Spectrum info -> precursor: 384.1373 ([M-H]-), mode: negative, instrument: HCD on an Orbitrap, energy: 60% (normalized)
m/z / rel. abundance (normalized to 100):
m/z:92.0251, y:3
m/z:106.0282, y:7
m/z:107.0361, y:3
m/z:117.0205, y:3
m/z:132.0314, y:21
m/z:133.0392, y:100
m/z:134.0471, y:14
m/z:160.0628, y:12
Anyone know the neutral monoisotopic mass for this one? 385.1451
What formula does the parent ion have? C21H15FN7-
MS2 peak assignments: 160.0628 C7H6N5-, 134.0471 C5H4N5-, 133.0392 C5H3N5-, 132.0314 C5H2N5-
What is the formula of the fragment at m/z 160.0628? C7H6N5-
Neutral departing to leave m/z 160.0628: C14H9FN2
Identify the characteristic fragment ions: 134.0471 = deprotonated adenine
Formula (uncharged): C21H16FN7
double_bond_equivalents: 17
Which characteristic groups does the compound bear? aniline nitrogen, benzene ring, pyridine, imidazole, pyrimidine, aryl fluoride
Putative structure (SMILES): CC(Nc1ncnc2nc[nH]c12)c1cc2ccc(F)cc2nc1-c1ccccn1
